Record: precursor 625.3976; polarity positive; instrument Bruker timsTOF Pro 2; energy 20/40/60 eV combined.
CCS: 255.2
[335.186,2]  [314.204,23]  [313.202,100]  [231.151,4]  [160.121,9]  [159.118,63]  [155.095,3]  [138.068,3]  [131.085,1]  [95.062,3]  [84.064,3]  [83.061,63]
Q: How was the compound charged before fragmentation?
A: [2M+H]+
Q: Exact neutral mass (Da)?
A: 312.1950
Q: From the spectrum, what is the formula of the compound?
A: C18H24N4O
Q: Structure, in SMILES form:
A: CC(NC(=O)NCc1cnn(C)c1)c1ccc2c(c1)CCCC2
Q: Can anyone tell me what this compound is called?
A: 3-[(1-methyl-1H-pyrazol-4-yl)methyl]-1-[1-(5,6,7,8-tetrahydronaphthalen-2-yl)ethyl]urea
